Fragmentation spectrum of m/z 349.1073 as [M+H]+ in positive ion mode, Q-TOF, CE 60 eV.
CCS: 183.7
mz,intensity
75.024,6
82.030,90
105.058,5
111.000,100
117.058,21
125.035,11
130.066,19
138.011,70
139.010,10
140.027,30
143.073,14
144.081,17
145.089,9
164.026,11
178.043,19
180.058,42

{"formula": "C16H17ClN4O3", "smiles": "O=C(Cn1ccc(=O)[nH]c1=O)NC1CCN(c2cccc(Cl)c2)C1", "name": "N-[1-(3-chlorophenyl)pyrrolidin-3-yl]-2-(2,4-dioxo-1,2,3,4-tetrahydropyrimidin-1-yl)acetamide"}
